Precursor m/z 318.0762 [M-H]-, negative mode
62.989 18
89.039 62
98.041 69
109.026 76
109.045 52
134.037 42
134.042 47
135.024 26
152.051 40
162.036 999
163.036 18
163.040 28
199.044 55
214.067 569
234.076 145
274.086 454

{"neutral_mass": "319.0832", "formula": "C14H13F4NO3", "fragments": "274.086 C13H12F4NO-, 214.067 C13H9FNO-, 162.036 C9H5FNO-, 109.026 C4H4F3-, 89.039 C7H5-", "smiles": "c1(C)c(F)cccc1C(=O)N1CCC(C(=O)O)(C(F)(F)F)C1", "instrument": "Bruker timsTOF Pro 2", "collision_energy": "stepped 20/40/60 eV", "ccs": "236.8"}
